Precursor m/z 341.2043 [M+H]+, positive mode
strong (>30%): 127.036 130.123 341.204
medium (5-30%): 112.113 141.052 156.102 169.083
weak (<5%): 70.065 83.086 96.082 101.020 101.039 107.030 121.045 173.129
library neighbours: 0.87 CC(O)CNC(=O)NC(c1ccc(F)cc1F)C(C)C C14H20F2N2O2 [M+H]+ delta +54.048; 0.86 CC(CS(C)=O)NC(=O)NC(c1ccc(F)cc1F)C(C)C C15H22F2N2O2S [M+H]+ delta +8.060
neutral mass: 340.1962
formula: C18H26F2N2O2
fragments: 173.129 C8H17N2O2+, 169.083 C10H11F2+, 156.102 C8H14NO2+, 130.123 C7H16NO+, 127.036 C7H5F2+, 112.113 C7H14N+, 70.065 C4H8N+
rdbe: 6
smiles: CC(C)C(NC(=O)N1CCC(C)(CO)CC1)c1ccc(F)cc1F
instrument: Bruker timsTOF Pro 2
collision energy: stepped 20/40/60 eV
ccs: 181.3
